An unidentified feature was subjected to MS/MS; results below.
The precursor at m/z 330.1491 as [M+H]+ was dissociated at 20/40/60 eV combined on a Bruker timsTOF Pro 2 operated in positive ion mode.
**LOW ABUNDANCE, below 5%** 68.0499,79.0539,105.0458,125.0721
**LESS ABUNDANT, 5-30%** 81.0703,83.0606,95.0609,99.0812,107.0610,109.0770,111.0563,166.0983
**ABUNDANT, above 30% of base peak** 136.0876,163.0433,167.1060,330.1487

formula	C14H23N3O4S
name	2-(1-methyl-1H-pyrazol-4-yl)-4-[(oxan-4-yl)methanesulfonyl]morpholine
smiles	Cn1cc(C2CN(S(=O)(=O)CC3CCOCC3)CCO2)cn1
